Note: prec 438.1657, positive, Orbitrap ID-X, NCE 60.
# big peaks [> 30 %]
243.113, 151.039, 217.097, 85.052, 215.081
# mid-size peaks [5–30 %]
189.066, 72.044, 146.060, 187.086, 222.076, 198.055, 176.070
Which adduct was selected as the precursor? [M+H]+. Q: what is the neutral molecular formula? C23H23N3O6. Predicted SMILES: CCOc1ccc(-c2ccc(=O)n(CCNC(=O)COc3ccc4c(c3)OCO4)n2)cc1.
